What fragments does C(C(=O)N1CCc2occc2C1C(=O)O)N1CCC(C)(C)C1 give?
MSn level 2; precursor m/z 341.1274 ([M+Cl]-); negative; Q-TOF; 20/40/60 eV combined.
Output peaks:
[120.0451, 30] (C7H6NO-)
[122.0619, 58] (C7H8NO-)
[149.0478, 27]
[261.1608, 999] (C15H21N2O2-)
[305.1498, 905] (C16H21N2O4-)
Collision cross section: 173.3
